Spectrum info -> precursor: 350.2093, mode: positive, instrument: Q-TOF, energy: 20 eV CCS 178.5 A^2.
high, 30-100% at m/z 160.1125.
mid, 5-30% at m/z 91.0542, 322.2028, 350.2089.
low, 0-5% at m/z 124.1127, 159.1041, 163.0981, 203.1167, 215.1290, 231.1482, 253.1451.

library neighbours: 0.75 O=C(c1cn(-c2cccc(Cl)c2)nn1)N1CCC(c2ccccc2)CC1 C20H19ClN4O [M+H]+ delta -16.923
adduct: [M+H]+
formula: C19H23N7
precursor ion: C19H24N7+
smiles: c1ccc(CN2CCCC2C2CCCN2c2ccc3nnnn3n2)cc1
name: 1-benzyl-1'-{[1,2,3,4]tetrazolo[1,5-b]pyridazin-6-yl}-2,2'-bipyrrolidine
